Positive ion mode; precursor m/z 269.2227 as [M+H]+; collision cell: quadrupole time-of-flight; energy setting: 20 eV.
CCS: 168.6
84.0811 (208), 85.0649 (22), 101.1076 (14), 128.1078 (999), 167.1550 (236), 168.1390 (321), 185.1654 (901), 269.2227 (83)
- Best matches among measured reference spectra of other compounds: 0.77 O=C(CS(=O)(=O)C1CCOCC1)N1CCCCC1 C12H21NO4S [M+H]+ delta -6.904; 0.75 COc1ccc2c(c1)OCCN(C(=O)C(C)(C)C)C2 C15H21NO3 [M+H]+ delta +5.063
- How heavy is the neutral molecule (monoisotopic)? 268.2151
- Which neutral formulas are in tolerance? C15H28N2O2 (+1.3 ppm), C8H25FN8O (+7.0 ppm)
- Formula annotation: C15H28N2O2
- Looking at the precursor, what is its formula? C15H29N2O2+
- What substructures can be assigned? amide
- Proposed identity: N-[2-(N-cyclopropyl-2-methylbutanamido)ethyl]-2-methylbutanamide
- SMILES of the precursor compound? CCC(C)C(=O)NCCN(C(=O)C(C)CC)C1CC1
